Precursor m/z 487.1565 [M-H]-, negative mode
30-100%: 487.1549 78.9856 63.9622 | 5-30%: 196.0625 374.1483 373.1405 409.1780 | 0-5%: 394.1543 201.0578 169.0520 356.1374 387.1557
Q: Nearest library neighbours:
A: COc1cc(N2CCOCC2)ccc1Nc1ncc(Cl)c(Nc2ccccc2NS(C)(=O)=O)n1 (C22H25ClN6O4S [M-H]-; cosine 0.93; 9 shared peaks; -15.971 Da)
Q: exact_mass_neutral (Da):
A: 488.1642
Q: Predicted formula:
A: C22H25FN6O4S
Q: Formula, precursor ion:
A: C22H24FN6O4S-
Q: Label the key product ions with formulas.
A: 409.1780 C21H22FN6O2-; 196.0625 C10H6N5-; 78.9856 CH3O2S-; 63.9622 O2S-
Q: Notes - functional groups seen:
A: methoxy, aniline nitrogen, sulfonamide, benzene ring, morpholine, pyrimidine, aryl fluoride
Q: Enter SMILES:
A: COc1cc(N2CCOCC2)ccc1Nc1ncc(F)c(Nc2ccccc2NS(C)(=O)=O)n1
Q: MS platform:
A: Orbitrap ID-X
Q: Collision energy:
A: merged NCE 20/45/60
